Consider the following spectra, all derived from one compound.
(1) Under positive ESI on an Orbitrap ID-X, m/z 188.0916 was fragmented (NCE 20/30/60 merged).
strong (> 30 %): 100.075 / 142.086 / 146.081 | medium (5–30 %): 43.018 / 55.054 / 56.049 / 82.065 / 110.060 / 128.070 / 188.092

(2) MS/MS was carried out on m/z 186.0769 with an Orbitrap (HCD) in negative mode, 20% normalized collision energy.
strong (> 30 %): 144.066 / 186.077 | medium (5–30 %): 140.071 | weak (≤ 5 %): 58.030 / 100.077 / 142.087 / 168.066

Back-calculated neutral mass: 187.0843 from 188.0916 as [M+H]+; 187.0842 from 186.0769 as [M-H]-.
FORMULA: C8H13NO4
FRAGMENTS: from the [M+H]+ precursor, 146.081 C6H12NO3+, 142.086 C7H12NO2+, 128.070 C6H10NO2+, 100.075 C5H10NO+, 56.049 C3H6N+
NAME: 1-acetyl-3-hydroxypiperidine-3-carboxylic acid
SMILES: C1CN(C(C)=O)CC(O)(C(=O)O)C1
